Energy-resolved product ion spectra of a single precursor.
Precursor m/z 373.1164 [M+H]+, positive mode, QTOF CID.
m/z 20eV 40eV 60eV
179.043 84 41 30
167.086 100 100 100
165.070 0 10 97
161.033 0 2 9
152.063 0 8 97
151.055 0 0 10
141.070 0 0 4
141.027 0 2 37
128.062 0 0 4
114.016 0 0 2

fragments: 179.043 C6H6F3N2O+
formula: C20H15F3N2O2
name: N-[2-oxo-5-(trifluoromethyl)-1,2-dihydropyridin-3-yl]-2,2-diphenylacetamide
smiles: O=C(Nc1cc(C(F)(F)F)c[nH]c1=O)C(c1ccccc1)c1ccccc1
